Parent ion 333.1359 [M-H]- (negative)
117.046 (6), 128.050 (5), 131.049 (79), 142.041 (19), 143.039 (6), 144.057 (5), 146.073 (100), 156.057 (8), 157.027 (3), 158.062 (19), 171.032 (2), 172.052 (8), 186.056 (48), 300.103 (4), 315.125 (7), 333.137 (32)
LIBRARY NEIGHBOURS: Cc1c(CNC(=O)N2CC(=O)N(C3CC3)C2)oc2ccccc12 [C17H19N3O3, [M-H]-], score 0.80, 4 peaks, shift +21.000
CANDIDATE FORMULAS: C19H18N4O2 (+0.6 ppm), C13H23ClF4N2O (-1.0 ppm), C10H24ClFN4O5 (+3.7 ppm), C11H25ClF2N4OS (+7.8 ppm); 57 CHNOPSFCl formulas within 10 ppm
FORMULA: C19H18N4O2
PRECURSOR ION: C19H17N4O2-
FRAGMENTS: 186.056 C11H8NO2-, 158.062 C10H8NO-, 146.073 C8H8N3-, 142.041 C8H4N3-, 131.049 C9H7O-
SMILES: CNc1ccc(C#N)cc1NC(=O)Cc1c[nH]c2ccc(OC)cc12
INSTRUMENT: Bruker timsTOF Pro 2
COLLISION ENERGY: stepped 20/40/60 eV
CCS: 177.7
